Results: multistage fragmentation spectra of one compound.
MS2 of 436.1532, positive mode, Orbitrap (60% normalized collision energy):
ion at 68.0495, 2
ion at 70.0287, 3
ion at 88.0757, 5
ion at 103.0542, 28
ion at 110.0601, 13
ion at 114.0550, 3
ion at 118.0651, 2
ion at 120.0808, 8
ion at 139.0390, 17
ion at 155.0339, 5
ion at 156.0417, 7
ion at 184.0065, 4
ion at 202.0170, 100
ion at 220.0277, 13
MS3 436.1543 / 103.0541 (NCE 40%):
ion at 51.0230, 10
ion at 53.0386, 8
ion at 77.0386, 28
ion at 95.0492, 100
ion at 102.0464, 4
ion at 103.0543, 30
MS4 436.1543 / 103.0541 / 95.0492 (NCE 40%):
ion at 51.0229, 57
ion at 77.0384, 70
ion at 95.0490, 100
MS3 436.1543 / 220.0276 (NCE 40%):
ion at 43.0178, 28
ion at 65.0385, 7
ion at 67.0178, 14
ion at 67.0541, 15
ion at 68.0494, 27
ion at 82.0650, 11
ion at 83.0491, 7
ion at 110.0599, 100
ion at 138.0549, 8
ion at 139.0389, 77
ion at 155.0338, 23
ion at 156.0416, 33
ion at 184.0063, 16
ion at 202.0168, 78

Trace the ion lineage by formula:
C20H26N3O6S+, minus C12H19N3O6S gives C8H7+
1. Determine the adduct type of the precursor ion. [M+H]+
2. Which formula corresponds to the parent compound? C20H25N3O6S
3. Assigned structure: Cc1oc(C)c(S(N)(=O)=O)c1C(=O)NCC(C(=O)N1CCOCC1)c1ccccc1
